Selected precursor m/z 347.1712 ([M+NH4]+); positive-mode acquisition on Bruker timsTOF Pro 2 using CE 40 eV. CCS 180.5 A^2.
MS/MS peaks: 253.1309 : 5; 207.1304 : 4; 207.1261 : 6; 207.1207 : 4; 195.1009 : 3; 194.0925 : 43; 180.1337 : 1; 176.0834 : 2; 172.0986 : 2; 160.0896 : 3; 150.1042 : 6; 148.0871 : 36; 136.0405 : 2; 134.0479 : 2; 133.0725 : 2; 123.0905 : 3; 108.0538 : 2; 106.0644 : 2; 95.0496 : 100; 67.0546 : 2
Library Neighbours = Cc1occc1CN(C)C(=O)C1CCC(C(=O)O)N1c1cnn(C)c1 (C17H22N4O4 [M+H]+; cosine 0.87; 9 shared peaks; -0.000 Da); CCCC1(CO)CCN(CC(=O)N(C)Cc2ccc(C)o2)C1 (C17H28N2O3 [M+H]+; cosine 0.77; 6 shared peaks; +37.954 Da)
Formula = C17H19N3O4
Fragments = 194.0925 C9H12N3O2+, 150.1042 C8H12N3+, 148.0871 C8H10N3+, 95.0496 C6H7O+
Smiles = c12cc(C(=O)NCC3CCOC3c3nccn3C)ccc1OCO2
Name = N-{[(2R,3S)-2-(1-methyl-1H-imidazol-2-yl)oxolan-3-yl]methyl}-1,3-dioxaindane-5-carboxamide
